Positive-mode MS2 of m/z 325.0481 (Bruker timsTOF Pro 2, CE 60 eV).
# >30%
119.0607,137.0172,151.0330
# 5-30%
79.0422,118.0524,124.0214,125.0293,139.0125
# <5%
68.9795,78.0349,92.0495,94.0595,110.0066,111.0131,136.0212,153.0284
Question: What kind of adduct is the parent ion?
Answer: [M+H]+
Question: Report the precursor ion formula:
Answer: C14H14FN2O2S2+
Question: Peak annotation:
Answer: 137.0172 C6H5N2S+, 124.0214 C6H6NS+, 119.0607 C7H7N2+
Question: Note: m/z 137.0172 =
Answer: C6H5N2S+
Question: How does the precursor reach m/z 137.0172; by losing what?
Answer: C8H9FO2S
Question: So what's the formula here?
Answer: C14H13FN2O2S2
Question: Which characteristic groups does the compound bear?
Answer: aniline nitrogen, sulfonamide, thioether, benzene ring, pyridine, aryl fluoride
Question: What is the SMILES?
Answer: Cc1ccc(S(=O)(=O)N2CCSc3ccncc32)cc1F
